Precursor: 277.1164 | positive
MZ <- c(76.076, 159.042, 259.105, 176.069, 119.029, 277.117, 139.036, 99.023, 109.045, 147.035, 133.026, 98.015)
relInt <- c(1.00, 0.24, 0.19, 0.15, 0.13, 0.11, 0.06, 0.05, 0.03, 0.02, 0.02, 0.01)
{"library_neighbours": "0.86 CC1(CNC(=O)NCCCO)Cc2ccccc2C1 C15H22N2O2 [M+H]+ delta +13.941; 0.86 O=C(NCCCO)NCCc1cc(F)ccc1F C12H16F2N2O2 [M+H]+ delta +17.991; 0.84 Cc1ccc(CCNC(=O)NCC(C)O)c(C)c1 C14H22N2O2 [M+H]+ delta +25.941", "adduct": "[M+H]+", "candidate_formulas": "C12H15F3N2O2 (+2.0 ppm), C11H20ClF3O2 (-4.6 ppm), C9H16N4O6 (+7.7 ppm); 20 CHNOPSFCl formulas within 10 ppm", "formula": "C12H15F3N2O2", "precursor_ion": "C12H16F3N2O2+", "fragments": "259.105 C12H14F3N2O+; 176.069 C8H9F3N+; 159.042 C8H6F3+; 139.036 C8H5F2+; 119.029 C8H4F+; 76.076 C3H10NO+", "smiles": "O=C(NCCCO)NCCc1cc(F)c(F)c(F)c1", "instrument": "Bruker timsTOF Pro 2", "collision_energy": "20/40/60 eV combined", "ccs": "154.1"}
